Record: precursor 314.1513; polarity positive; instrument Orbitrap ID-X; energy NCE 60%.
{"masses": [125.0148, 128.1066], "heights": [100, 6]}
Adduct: [M+H]+
Formula: C16H24ClNO3
Smiles: CC1CN(CC(O)COCc2ccc(Cl)cc2)CC(C)O1
Name: 1-[(4-chlorophenyl)methoxy]-3-(2,6-dimethylmorpholin-4-yl)propan-2-ol
